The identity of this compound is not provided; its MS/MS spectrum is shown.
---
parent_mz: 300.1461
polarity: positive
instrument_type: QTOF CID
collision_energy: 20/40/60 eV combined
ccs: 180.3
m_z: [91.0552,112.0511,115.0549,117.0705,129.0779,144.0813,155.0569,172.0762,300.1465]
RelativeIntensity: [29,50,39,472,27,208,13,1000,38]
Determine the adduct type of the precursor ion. [M+H]+. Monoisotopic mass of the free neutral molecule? 299.1382. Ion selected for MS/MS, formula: C15H18N5O2+. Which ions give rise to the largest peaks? 172.0762 C11H10NO+; 144.0813 C10H10N+; 112.0511 C4H6N3O+. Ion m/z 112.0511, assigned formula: C4H6N3O+. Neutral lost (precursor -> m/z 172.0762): C4H8N4O. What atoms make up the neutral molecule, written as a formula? C15H17N5O2. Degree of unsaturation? 10. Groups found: amide; benzene ring; indole. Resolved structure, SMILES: Cc1ccc2[nH]c(C(=O)NCc3n[nH]c(=O)n3C)cc2c1C.
